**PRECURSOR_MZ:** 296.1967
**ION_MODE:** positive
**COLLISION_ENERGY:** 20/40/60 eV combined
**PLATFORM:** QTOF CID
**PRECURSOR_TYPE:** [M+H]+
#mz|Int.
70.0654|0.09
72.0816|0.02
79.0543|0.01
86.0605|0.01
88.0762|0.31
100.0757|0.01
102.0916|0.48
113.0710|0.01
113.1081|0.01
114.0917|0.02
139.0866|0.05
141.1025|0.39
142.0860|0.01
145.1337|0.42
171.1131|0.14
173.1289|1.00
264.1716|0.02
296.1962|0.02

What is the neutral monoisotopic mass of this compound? 295.1896. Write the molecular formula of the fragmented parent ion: C15H26N3O3+. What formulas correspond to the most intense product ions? 173.1289 C8H17N2O2+; 145.1337 C7H17N2O+; 102.0916 C5H12NO+. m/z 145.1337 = C7H17N2O+. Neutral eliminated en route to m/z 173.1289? C7H9NO. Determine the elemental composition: C15H25N3O3. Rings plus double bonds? 5. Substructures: lactam; methoxy; urea; alkyne. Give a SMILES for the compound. C#CC(NC(=O)N1CCCN(CCOC)C(=O)C1)C(C)C.
